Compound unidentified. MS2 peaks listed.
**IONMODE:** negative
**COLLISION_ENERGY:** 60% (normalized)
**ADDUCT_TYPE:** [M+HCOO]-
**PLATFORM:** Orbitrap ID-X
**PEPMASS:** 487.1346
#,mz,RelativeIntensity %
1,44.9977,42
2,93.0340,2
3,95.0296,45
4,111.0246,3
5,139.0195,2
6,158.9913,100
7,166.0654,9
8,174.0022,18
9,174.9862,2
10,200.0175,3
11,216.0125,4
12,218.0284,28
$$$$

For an [M+HCOO]- ion, the uncharged species has mass 487.1346 - 44.9982 = 442.1364 Da.
How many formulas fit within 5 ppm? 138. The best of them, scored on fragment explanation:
C17H22F4N2O7 +0.2 ppm, 98%
C21H17F3N6O2 -0.3 ppm, 98%
C23H23FN2O4S +0.3 ppm, 100%
C15H24F6N2O4S +0.7 ppm, 98%
C16H23FN8O2S2 -1.2 ppm, 100%
Explained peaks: C23H23FN2O4S ties C16H23FN8O2S2. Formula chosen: C23H23FN2O4S (+0.3 ppm, RDBE 13).
Interpreting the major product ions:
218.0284 C11H8NO2S-, loss of C13H16FNO4
174.0022 C9H4NOS-, loss of C15H20FNO5
95.0296 C6H4F-, loss of C18H20N2O6S
Cleavage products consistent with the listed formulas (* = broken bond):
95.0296 *c1ccc(F)cc1
So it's C(C(O)CN(CCO)S(=O)(=O)c1ccc(F)cc1)n1c2ccccc2c2ccccc21, which fits C23H23FN2O4S.
